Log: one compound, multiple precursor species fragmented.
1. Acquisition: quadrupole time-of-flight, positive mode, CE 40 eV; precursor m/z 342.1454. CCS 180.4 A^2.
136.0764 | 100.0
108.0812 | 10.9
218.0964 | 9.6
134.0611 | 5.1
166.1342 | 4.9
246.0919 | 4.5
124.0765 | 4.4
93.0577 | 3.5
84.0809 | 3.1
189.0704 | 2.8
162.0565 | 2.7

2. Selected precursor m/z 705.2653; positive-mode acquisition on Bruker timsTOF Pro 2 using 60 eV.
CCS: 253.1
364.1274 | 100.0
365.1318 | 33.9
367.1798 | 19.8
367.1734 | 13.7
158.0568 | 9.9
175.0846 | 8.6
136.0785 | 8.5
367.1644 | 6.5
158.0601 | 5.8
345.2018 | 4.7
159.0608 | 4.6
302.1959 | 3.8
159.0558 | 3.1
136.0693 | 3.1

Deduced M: 341.1381 from 342.1454 as [M+H]+, 341.1380 from 705.2653 as [2M+Na]+.
Question: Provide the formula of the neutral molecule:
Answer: C18H19N3O4
Question: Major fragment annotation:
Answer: from the [M+H]+ precursor, 166.1342 C9H16N3+, 136.0764 C8H10NO+, 134.0611 C8H8NO+, 124.0765 C7H10NO+, 108.0812 C7H10N+
Question: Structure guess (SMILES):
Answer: Cc1cc(C)c(CNC(=O)CN2C(=O)COc3ccccc32)c(=O)[nH]1
